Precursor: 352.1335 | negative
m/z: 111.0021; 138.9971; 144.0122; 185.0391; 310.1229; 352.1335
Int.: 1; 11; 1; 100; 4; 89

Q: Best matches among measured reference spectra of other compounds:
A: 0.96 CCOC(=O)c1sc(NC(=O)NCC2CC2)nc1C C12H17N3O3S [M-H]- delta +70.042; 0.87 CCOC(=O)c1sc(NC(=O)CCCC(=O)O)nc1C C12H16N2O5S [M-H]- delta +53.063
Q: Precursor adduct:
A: [M-H]-
Q: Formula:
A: C16H23N3O4S
Q: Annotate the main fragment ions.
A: 310.1229 C14H20N3O3S-, 185.0391 C7H9N2O2S-, 138.9971 C5H3N2OS-
Q: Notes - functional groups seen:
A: ester; amide; thiazole
Q: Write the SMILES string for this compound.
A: CCOC(=O)c1sc(NC(=O)C(NC(C)=O)C2CCCC2)nc1C
Q: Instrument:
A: Bruker timsTOF Pro 2
Q: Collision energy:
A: 20 eV
Q: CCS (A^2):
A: 192.6
